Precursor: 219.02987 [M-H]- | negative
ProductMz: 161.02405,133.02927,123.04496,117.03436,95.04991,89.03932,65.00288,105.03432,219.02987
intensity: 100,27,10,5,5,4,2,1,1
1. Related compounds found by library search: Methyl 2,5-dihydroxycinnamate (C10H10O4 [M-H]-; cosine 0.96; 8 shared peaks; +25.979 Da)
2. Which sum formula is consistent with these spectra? C11H8O5
3. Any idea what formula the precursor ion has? C11H7O5-
4. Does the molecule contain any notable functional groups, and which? carboxylic acid; benzene ring
5. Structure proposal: O=C(O)COc1ccc2ccc(=O)oc2c1
6. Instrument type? Orbitrap ID-X
7. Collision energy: stepped or merged NCE 15/20/60
